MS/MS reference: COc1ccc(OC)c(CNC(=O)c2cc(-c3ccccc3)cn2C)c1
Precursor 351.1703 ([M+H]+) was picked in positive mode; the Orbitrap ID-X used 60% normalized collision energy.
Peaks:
[91.054: 0.40; 95.049: 0.09; 121.065: 1.00; 123.080: 0.16; 139.075: 0.17; 151.075: 0.25; 156.081: 0.18; 184.076: 0.57]
